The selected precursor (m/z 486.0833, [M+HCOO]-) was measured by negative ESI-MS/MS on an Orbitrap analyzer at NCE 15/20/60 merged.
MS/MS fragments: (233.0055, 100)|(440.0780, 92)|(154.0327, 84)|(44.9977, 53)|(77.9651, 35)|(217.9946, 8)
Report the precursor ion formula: C19H24N3O6S3-. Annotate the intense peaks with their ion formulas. 440.0780 C18H22N3O4S3-, 233.0055 C7H9N2O3S2-, 217.9946 C7H8NO3S2-, 154.0327 C7H8NOS-, 77.9651 NO2S-. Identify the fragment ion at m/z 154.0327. C7H8NOS-. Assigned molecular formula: C18H23N3O4S3. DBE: 9. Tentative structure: CN(C)C(=O)c1csc(S(=O)(=O)N2CCC(C(=O)NCc3cccs3)CC2)c1. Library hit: 1-{[4-(DIMETHYLCARBAMOYL)THIOPHEN-2-YL]SULFONYL}-N-[(THIOPHEN-2-YL)METHYL]PIPERIDINE-4-CARBOXAMIDE.
